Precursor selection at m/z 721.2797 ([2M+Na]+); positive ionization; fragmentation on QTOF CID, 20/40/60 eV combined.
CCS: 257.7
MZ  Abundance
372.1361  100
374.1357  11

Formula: C17H23N3O3S
Precursor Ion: C34H46N6NaO6S2+
